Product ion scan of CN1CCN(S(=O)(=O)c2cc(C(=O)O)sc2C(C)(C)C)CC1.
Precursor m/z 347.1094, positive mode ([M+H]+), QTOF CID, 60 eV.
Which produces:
Product m/z: 100.100 141.001 97.011 99.092 111.027 85.011 113.005 110.989 91.055 84.069 93.070 70.066
Rel. Int.: 100 86 79 44 31 28 22 20 15 9 8 8
